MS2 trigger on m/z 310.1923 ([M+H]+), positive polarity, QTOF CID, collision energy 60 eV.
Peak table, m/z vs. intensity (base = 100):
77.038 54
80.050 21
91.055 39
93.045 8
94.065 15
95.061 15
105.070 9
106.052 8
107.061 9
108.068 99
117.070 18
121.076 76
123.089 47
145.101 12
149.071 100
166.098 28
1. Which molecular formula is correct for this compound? C19H23N3O
2. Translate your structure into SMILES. CCc1nnc(C)cc1C(=O)NC1(C)CCCc2ccccc21
3. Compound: 3-ethyl-6-methyl-N-(1-methyl-1,2,3,4-tetrahydronaphthalen-1-yl)pyridazine-4-carboxamide
